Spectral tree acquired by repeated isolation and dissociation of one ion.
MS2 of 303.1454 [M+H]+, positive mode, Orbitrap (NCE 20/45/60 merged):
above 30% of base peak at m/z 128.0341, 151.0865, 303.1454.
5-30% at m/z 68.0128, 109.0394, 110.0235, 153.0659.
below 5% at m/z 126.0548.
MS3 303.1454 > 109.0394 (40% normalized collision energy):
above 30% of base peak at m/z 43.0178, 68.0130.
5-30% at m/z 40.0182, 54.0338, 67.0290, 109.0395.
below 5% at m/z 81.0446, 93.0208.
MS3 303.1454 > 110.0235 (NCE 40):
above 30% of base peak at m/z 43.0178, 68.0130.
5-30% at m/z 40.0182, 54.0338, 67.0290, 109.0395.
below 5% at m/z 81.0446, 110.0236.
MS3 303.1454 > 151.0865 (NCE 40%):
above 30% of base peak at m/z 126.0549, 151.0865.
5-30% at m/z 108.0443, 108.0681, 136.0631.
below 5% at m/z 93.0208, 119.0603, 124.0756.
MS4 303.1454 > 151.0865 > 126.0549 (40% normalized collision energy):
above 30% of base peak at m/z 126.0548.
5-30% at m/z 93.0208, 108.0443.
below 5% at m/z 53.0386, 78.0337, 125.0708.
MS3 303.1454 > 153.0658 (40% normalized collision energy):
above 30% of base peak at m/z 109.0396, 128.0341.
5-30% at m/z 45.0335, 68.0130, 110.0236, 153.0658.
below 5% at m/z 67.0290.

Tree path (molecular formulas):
C15H19N4O3+ -(C10H14N2O2)-> C5H5N2O+
C15H19N4O3+ -(C10H15N3O)-> C5H4NO2+
C15H19N4O3+ -(C7H8N2O2)-> C8H11N2O+
C15H19N4O3+ -(C8H10N2O)-> C7H9N2O2+
1. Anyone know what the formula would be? C15H18N4O3
2. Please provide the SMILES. COc1ccnc(N2CCN(C(=O)c3ncoc3C)CC2)c1
